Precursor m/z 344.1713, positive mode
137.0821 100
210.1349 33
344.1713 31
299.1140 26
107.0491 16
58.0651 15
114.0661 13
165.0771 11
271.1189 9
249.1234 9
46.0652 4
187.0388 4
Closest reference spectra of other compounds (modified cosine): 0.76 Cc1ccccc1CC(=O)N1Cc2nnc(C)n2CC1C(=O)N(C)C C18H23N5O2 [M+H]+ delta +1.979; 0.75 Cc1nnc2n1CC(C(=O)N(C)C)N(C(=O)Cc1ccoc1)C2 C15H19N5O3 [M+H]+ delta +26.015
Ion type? [M+H]+
Predicted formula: C17H21N5O3
What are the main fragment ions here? 299.1140 C15H15N4O3+; 210.1349 C9H16N5O+; 137.0821 C6H9N4+; 107.0491 C7H7O+; 58.0651 C3H8N+
Losses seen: C2H7N (dimethylamine or ethylamine) to 299.1140
Functional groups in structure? amide, phenol, benzene ring
Propose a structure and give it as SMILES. Cc1nnc2n1CC(C(=O)N(C)C)N(C(=O)Cc1cccc(O)c1)C2
MS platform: Orbitrap ID-X
Which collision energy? 30% (normalized)
